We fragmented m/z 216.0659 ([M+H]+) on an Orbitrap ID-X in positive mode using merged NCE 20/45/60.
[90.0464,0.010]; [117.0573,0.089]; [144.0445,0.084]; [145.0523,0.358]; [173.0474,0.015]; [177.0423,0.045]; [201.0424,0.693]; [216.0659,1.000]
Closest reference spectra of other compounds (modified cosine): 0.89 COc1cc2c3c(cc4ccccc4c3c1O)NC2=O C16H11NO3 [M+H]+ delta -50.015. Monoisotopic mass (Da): 215.0582. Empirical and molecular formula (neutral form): C12H9NO3. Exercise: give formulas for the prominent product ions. 201.0424 C11H7NO3+. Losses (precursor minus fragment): CH3 (a methyl radical) to 201.0424. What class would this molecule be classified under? Organoheterocyclic compounds > Quinolines and derivatives > Furanoquinolines. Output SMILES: COc1c2ccoc2nc2c(O)cccc12. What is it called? Robustine. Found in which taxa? Zanthoxylum simulans, Zanthoxylum avicennae, among others.
